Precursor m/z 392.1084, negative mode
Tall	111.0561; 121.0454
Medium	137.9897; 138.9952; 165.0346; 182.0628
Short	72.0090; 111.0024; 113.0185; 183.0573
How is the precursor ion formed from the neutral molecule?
[M-H]-
Monoisotopic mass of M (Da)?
393.1159
Neutral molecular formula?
C18H20FN3O4S
Exercise: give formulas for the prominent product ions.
182.0628 C9H9FNO2-, 137.9897 C5H2N2OS-, 121.0454 C8H6F-
Compute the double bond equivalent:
10
Record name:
3-(4-fluorophenyl)-2-{2-[2-(2-methylpropanamido)-1,3-thiazol-4-yl]acetamido}propanoic acid
Which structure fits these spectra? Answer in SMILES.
CC(C)C(=O)Nc1nc(CC(=O)NC(Cc2ccc(F)cc2)C(=O)O)cs1
Which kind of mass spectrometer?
Bruker timsTOF Pro 2
Energy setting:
60 eV
CCS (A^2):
203.9
